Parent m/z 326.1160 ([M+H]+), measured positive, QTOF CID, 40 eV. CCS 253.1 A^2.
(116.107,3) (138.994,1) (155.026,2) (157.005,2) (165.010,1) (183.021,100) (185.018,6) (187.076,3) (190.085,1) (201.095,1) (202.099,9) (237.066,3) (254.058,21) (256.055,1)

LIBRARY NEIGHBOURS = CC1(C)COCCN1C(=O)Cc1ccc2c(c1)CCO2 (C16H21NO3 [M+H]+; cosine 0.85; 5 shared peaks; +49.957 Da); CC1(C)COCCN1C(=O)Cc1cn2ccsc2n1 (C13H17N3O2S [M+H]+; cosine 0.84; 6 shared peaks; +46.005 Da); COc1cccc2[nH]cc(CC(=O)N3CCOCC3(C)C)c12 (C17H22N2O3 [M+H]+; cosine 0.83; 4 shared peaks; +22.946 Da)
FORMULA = C16H20ClNO4
FRAGMENTS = 254.058 C12H13ClNO3+; 183.021 C9H8ClO2+
SMILES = O1CCOc2c(Cl)cc(CC(=O)N3CCOCC3(C)C)cc21
NAME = 2-(8-chloro-2,3-dihydro-1,4-benzodioxin-6-yl)-1-(3,3-dimethylmorpholin-4-yl)ethan-1-one
